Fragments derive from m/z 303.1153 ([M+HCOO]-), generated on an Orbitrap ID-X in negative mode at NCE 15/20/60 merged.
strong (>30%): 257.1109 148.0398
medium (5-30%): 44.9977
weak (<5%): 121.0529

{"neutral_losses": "CH2O2 (formic acid from the adduct) to 257.1109", "formula": "C12H16F2N2O2", "smiles": "Cc1ccc(NC(=O)C(C)N)cc1OCC(F)F"}
